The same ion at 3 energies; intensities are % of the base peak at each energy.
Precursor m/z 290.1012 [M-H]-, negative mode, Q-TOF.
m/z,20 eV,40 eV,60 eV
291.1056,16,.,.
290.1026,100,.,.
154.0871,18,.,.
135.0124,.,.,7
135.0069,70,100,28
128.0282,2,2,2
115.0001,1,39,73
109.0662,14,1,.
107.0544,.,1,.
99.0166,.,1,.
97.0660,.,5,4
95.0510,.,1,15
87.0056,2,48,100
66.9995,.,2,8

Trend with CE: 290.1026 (C13H15F3NO3-) dominant early, 87.0056 (C4HF2-) dominant late.
{"fragments": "154.0871 C8H12NO2-, 135.0069 C5H2F3O-, 115.0001 C5HF2O-, 109.0662 C7H9O-, 87.0056 C4HF2-", "formula": "C13H16F3NO3", "smiles": "O=C(NCC1CCCCC1O)c1ccoc1C(F)(F)F"}
